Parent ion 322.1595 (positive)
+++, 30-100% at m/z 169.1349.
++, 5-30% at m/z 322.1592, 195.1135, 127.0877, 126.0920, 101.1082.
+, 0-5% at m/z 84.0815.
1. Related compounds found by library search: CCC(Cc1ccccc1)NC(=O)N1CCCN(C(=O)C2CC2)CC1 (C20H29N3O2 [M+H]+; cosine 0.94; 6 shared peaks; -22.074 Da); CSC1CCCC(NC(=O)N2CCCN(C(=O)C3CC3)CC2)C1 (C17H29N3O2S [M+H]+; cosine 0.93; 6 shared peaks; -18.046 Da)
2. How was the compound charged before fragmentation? [M+H]+
3. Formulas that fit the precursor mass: C21H20FNO (-2.1 ppm), C16H23N3O2S (+3.5 ppm), C12H23N3O7 (-4.3 ppm), C14H25FNO4P (+5.3 ppm), C11H24ClN7S (+6.2 ppm); 33 CHNOPSFCl formulas within 10 ppm
4. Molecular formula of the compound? C16H23N3O2S
5. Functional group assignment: amide, urea, thiophene
6. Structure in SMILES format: O=C(NCCc1ccsc1)N1CCCN(C(=O)C2CC2)CC1
7. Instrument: Bruker timsTOF Pro 2
8. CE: stepped 20/40/60 eV
